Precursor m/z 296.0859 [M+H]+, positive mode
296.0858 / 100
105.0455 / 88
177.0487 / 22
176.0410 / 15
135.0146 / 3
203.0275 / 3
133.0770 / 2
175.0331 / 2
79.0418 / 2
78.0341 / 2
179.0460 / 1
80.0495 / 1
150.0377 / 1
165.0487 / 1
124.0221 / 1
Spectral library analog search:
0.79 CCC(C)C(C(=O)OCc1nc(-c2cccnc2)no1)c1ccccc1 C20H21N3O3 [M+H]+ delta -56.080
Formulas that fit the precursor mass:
C10H18ClF4NS (+0.6 ppm), C16H13N3OS (+2.3 ppm), C13H11F2N3O3 (+6.0 ppm), C11H13F4N3S (+6.8 ppm), C17H14NO2P (+8.2 ppm); 43 CHNOPSFCl formulas within 10 ppm
Which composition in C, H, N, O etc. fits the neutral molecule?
C16H13N3OS
Ion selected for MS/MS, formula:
C16H14N3OS+
Note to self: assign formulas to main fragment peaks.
177.0487 C9H9N2S+; 176.0410 C9H8N2S+
SMILES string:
Cc1nc(-c2ccncc2)sc1C(=O)Nc1ccccc1
Instrument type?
Bruker timsTOF Pro 2
Energy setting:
20/40/60 eV combined
CCS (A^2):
176.6
